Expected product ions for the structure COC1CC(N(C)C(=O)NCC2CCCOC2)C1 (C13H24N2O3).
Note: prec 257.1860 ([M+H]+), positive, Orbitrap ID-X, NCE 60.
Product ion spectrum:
strong (>30%): 55.054 [C4H7+] 85.065 [C5H9O+]
medium (5-30%): 42.034 [C2H4N+] 45.033 [C2H5O+] 53.038 [C4H5+] 84.081 [C5H10N+]
weak (<5%): 68.049 [C4H6N+] 79.054 [C6H7+] 81.070 [C6H9+] 82.065 [C5H8N+] 97.065 [C6H9O+] 116.107 [C6H14NO+]
